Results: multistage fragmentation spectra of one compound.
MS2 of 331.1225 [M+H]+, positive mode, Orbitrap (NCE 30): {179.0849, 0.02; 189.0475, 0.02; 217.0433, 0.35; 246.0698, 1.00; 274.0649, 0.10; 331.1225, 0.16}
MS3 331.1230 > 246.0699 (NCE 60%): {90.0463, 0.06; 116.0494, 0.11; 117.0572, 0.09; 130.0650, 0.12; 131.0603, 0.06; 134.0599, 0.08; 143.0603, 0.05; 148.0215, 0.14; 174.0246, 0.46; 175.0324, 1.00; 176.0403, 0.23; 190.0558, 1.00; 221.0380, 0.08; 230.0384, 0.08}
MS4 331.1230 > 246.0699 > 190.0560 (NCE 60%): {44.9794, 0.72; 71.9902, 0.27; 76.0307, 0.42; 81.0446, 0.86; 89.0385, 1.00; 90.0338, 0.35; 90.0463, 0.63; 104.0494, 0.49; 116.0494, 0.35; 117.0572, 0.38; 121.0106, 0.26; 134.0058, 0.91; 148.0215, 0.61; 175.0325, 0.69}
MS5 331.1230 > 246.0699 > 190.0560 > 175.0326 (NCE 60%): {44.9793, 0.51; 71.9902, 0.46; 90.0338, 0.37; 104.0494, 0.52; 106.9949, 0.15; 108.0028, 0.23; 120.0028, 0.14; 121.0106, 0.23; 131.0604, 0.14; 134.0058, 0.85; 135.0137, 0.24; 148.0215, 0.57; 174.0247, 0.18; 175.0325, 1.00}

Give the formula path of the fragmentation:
C16H19N4O2S+ -(C4H7NO)-> C12H12N3OS+ -(C2H2NO)-> C10H10N2S+ -(CH3)-> C9H7N2S+
1. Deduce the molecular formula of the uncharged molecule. C16H18N4O2S
2. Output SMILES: C=CCNC(=O)CNC(=O)c1cccc(-n2ccnc2SC)c1
3. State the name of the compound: 2-({3-[2-(methylsulfanyl)-1H-imidazol-1-yl]phenyl}formamido)-N-(prop-2-en-1-yl)acetamide
